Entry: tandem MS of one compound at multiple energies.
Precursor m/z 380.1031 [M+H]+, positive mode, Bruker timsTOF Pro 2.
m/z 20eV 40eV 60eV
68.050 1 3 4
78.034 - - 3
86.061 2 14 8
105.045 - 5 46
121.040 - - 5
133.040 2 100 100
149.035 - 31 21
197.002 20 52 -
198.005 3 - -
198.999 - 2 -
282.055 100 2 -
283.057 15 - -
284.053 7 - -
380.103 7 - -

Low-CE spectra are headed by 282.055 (C11H12N3O4S+); high-CE spectra are headed by 133.040 (C7H5N2O+).
{"formula": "C15H17N5O5S", "smiles": "CCc1noc(C2CC(O)CN2S(=O)(=O)c2ccc3[nH]c(=O)[nH]c3c2)n1"}
